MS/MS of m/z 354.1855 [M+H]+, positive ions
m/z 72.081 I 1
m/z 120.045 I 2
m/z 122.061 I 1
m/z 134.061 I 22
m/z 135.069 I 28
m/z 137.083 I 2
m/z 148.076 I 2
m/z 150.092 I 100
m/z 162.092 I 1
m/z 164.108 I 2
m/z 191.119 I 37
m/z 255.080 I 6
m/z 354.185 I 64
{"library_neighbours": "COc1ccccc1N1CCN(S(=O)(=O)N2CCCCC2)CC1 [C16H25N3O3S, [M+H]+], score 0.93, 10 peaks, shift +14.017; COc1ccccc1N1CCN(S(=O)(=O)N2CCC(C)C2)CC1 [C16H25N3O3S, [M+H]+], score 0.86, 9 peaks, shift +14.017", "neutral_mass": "353.1773", "formula": "C17H27N3O3S", "fragments": "191.119 C11H15N2O+, 150.092 C9H12NO+, 135.069 C8H9NO+", "rdbe": "6", "smiles": "COc1ccccc1N1CCN(S(=O)(=O)N2CCCCCC2)CC1", "name": "1-{[4-(2-methoxyphenyl)piperazin-1-yl]sulfonyl}azepane", "instrument": "Bruker timsTOF Pro 2", "collision_energy": "stepped 20/40/60 eV", "ccs": "182.6"}
